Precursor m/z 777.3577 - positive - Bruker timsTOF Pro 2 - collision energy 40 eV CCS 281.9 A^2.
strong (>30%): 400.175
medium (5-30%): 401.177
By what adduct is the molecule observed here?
[2M+Na]+
Write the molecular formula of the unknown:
C21H23N5O2
Major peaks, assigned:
400.175 C21H23N5NaO2+
